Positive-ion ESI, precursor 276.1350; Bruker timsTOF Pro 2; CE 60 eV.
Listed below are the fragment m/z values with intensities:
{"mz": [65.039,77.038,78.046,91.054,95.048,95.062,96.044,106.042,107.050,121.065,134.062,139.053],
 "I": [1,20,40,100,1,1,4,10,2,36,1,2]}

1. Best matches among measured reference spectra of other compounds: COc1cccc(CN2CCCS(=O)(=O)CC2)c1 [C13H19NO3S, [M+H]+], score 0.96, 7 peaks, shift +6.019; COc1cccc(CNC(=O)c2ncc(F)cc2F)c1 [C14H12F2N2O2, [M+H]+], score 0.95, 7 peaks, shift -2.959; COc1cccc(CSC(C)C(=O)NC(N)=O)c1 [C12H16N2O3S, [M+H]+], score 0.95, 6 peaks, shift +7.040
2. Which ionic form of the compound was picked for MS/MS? [M+H]+
3. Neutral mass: 275.1270
4. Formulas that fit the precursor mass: C11H18FN3O4 (-1.5 ppm), C14H17N3O3 (+2.7 ppm), C8H19F2N3O5 (-5.6 ppm), C9H18ClN7O (+5.8 ppm); 17 CHNOPSFCl formulas within 10 ppm
5. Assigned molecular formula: C14H17N3O3
6. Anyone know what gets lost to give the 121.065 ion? C6H9N3O2
7. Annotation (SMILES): COc1cccc(CNC(=O)NCc2cc(C)no2)c1
